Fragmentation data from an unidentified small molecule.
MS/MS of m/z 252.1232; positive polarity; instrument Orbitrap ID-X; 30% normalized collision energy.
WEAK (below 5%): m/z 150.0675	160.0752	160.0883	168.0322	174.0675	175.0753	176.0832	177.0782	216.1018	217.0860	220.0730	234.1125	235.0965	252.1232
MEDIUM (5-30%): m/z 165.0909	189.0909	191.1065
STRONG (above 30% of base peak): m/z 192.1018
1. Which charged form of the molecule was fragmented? [M+H]+
2. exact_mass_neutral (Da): 251.1158
3. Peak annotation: 192.1018 C11H14NO2+, 189.0909 C12H13O2+, 165.0909 C10H13O2+
4. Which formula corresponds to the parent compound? C13H17NO4
5. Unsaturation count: 6
6. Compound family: Organoheterocyclic compounds > Tetrahydroisoquinolines
7. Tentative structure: COc1cc2c(cc1OC)C(CC(=O)O)NCC2
